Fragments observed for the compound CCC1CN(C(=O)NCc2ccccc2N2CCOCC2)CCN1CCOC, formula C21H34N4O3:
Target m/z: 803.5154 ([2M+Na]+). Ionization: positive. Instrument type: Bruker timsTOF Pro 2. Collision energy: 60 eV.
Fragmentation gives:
413.2523,"100" C21H34N4NaO3+;
195.1453,"19";
195.1497,"17";
105.0315,"3" C5H6NaO+
Collision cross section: 281.7
